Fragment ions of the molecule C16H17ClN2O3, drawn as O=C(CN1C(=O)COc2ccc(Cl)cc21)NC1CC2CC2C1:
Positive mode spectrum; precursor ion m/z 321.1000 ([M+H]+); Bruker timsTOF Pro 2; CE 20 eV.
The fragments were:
- [196.0164, 1.00] "C9H7ClNO2+"
- [224.0116, 0.67] "C10H7ClNO3+"
- [81.0699, 0.39] "C6H9+"
- [321.1005, 0.35] "C16H18ClN2O3+"
- [98.0966, 0.11] "C6H12N+"
- [168.0220, 0.09] "C8H7ClNO+"
- [79.0541, 0.07] "C6H7+"
Ion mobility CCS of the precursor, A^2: 171.8
